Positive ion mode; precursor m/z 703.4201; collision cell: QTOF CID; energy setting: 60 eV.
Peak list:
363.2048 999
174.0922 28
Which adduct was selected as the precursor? [2M+Na]+
From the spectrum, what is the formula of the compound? C21H28N2O2
Major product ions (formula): 363.2048 C21H28N2NaO2+
Structure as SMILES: CC(=O)N1CCc2ccccc2C1CC(=O)N(C1CCCC1)C1CC1
